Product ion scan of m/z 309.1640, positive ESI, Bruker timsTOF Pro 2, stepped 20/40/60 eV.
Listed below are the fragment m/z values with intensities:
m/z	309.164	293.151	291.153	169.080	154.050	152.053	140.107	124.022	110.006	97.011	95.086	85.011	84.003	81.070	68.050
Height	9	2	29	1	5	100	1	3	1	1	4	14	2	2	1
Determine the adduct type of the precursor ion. [M+H]+. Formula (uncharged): C16H24N2O2S. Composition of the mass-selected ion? C16H25N2O2S+. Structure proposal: CC(NC(=O)CC1(O)CCCCC1)c1csc(C2CC2)n1. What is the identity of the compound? N-[1-(2-cyclopropyl-1,3-thiazol-4-yl)ethyl]-2-(1-hydroxycyclohexyl)acetamide.
